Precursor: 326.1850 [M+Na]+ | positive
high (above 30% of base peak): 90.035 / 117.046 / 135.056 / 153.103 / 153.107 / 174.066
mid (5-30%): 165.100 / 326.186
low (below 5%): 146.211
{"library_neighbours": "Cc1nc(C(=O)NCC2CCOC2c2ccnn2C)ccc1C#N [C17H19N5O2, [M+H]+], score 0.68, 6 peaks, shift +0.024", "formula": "C17H25N3O2", "fragments": "174.066 C9H8N3O+, 135.056 C7H7N2O+, 117.046 C7H5N2+", "rdbe": "7", "smiles": "CC(C)(C)C(=O)N1CC2CCCC2(c2nnc(C3CC3)o2)C1", "instrument": "Bruker timsTOF Pro 2", "collision_energy": "40 eV", "ccs": "181.5"}
